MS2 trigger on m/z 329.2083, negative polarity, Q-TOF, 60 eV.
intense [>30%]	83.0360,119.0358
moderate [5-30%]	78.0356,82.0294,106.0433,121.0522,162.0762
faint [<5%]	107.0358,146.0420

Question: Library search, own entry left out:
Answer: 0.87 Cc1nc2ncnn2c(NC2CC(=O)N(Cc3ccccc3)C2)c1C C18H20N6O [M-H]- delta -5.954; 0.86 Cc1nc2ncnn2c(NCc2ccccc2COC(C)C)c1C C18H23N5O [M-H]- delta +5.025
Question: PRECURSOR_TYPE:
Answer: [M-H]-
Question: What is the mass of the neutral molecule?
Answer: 330.2168
Question: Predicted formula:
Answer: C17H26N6O
Question: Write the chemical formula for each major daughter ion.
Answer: 82.0294 C4H4NO-, 78.0356 C5H4N-
Question: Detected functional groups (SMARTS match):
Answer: amide, pyrimidine
Question: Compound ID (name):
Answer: 3-({5,6-dimethyl-[1,2,4]triazolo[1,5-a]pyrimidin-7-yl}amino)-N-(propan-2-yl)cyclohexane-1-carboxamide
Question: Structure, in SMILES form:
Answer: Cc1nc2ncnn2c(NC2CCCC(C(=O)NC(C)C)C2)c1C
